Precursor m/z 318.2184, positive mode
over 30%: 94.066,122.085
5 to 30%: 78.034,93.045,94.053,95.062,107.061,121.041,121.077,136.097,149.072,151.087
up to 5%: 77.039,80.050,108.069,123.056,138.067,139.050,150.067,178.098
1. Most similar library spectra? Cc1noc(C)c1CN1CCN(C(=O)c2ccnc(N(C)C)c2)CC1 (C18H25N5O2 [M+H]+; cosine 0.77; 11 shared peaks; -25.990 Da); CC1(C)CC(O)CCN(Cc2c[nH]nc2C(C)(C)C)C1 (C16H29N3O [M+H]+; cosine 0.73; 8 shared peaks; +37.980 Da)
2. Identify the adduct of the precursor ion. [M+H]+
3. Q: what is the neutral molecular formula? C18H27N3O2
4. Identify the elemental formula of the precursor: C18H28N3O2+
5. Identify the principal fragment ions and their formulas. 122.085 C7H10N2+; 121.077 C7H9N2+; 94.066 C6H8N+
6. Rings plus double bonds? 7
7. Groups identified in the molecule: amide, alcohol, pyridine, pyrrolidine
8. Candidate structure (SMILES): CCNc1cc(C(=O)N2CCCC2C2CCCCC2O)ccn1
9. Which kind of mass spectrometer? Bruker timsTOF Pro 2
10. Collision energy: 60 eV
11. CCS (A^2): 183.1
